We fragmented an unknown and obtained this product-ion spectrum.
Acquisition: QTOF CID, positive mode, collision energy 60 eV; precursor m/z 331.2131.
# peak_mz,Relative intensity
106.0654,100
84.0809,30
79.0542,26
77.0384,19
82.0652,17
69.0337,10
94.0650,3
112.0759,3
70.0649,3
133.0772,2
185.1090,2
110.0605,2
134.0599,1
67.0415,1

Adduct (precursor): [M+H]+. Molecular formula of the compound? C18H26N4O2. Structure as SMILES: C(NC(=O)C1CCN(C)C1)C1CCN1C(=O)c1cc(C)cc(C)n1.
